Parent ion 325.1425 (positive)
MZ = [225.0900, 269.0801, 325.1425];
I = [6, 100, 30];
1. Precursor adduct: [M+H]+
2. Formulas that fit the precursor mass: C15H21ClN4O2 (-0.2 ppm), C13H17FN6O3 (+1.9 ppm), C10H22Cl2N8 (+2.4 ppm); 26 CHNOPSFCl formulas within 5 ppm
3. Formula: C15H21ClN4O2
4. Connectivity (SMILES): CC(C)(C)OC(=O)N1C2CCC1CN(c1ccnc(Cl)n1)C2
5. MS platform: Orbitrap ID-X
6. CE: 20% (normalized)
